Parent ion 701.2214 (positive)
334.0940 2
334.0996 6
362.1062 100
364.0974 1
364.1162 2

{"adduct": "[2M+Na]+", "formula": "C17H17N5OS", "rdbe": "12", "name": "N-(1,2,3,4-tetrahydronaphthalen-1-yl)-2-[5-(thiophen-2-yl)-2H-1,2,3,4-tetrazol-2-yl]acetamide", "smiles": "O=C(Cn1nnc(-c2cccs2)n1)NC1CCCc2ccccc21", "instrument": "Bruker timsTOF Pro 2", "collision_energy": "20 eV", "ccs": "262.3"}
